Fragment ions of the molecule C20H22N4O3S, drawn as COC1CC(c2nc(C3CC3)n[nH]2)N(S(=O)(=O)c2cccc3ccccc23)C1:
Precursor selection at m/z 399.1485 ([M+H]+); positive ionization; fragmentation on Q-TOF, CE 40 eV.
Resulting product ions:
> 30 %	127.055, 160.088, 175.022
5–30 %	110.072, 136.088, 143.050, 145.066, 147.027, 155.062, 158.072, 159.080, 171.081, 175.099, 191.017
CCS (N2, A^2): 189.6
